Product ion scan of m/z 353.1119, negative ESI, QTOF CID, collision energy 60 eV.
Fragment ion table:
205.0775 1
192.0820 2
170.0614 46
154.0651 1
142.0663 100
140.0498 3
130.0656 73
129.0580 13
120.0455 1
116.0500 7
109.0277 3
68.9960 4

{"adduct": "[M-H]-", "neutral_mass": "354.1191", "precursor_ion": "C17H16F3N2O3-", "fragments": "170.0614 C11H8NO-, 142.0663 C10H8N-, 130.0656 C9H8N-, 129.0580 C9H7N-, 116.0500 C8H6N-", "formula": "C17H17F3N2O3", "rdbe": "9", "groups": "carboxylic acid; amide; benzene ring; indole; pyrrolidine; trifluoromethyl", "smiles": "Cc1cc2ccccc2n1CC(=O)N1CCC(C(=O)O)(C(F)(F)F)C1"}
